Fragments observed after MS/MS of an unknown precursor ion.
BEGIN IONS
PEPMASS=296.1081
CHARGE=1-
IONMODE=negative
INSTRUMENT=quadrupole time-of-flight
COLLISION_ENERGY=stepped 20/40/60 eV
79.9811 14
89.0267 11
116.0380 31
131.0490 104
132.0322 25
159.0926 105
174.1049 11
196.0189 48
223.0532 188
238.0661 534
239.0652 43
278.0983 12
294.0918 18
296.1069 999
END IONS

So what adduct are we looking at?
[M-H]-
Proposed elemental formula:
C13H19N3O3S
Structure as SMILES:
CC(O)CNS(=O)(=O)c1ccc2c(cnn2C(C)C)c1
